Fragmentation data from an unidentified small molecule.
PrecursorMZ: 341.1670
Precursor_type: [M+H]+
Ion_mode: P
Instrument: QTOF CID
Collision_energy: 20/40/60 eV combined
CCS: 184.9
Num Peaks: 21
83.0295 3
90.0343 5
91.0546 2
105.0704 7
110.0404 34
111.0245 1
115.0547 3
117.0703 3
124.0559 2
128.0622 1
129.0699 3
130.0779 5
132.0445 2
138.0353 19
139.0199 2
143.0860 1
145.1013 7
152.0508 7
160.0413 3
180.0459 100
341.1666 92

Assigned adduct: [M+H]+. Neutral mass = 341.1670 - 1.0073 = 340.1597 Da.
Formula: C20H21FN2O2, +3.0 ppm, RDBE 11 (one of 45 candidates at 10 ppm).
Assign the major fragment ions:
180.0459 C9H7FNO2+, loss of C11H15N
152.0508 C8H7FNO+, loss of C12H15NO
138.0353 C7H5FNO+, loss of C13H17NO
110.0404 C6H5FN+, loss of C14H17NO2
105.0704 C8H9+, loss of C12H13FN2O2
Solution: N-{2-fluoro-5-[3-(2-methylphenyl)pyrrolidine-1-carbonyl]phenyl}acetamide (C20H21FN2O2), SMILES CC(=O)Nc1cc(C(=O)N2CCC(c3ccccc3C)C2)ccc1F.
Record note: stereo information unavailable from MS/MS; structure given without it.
